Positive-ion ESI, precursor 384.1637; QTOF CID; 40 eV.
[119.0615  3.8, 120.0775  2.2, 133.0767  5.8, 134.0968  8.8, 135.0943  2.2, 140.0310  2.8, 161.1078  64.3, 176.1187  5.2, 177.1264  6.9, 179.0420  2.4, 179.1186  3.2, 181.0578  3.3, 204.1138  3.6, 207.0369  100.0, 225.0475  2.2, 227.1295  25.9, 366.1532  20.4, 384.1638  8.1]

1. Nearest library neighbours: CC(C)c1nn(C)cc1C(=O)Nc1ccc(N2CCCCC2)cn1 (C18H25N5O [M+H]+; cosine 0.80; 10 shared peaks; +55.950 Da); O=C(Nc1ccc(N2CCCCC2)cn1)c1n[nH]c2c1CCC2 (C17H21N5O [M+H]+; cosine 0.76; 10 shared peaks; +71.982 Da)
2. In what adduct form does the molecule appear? [M+H]+
3. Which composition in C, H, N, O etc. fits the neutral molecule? C20H19F2N5O
4. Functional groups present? amide, benzene ring, pyridine, piperidine, pyrazole, aryl fluoride
5. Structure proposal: c1cc(N2CCCCC2)cnc1NC(=O)c1ccn(-c2c(F)cccc2F)n1
